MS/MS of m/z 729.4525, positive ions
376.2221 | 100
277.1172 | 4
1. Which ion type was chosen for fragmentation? [2M+Na]+
2. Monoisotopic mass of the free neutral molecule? 353.2315
3. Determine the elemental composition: C18H31N3O4
4. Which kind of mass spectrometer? Bruker timsTOF Pro 2
5. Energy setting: 60 eV
6. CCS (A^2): 270.9
